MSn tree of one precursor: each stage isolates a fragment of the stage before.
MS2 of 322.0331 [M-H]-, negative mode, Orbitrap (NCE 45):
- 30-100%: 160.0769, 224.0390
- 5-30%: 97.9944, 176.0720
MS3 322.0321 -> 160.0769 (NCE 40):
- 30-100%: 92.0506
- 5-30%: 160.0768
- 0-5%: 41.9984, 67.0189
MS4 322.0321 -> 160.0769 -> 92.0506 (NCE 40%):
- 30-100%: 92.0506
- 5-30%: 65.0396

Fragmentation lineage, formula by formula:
C13H12N3O3S2- -(C3H2N2O2S2)-> C10H10NO- -(C4H4O)-> C6H6N-
{"formula": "C13H13N3O3S2", "name": "N-[4-(1,3-thiazol-2-ylsulfamoyl)phenyl]cyclopropanecarboxamide", "smiles": "O=C(Nc1ccc(S(=O)(=O)Nc2nccs2)cc1)C1CC1"}
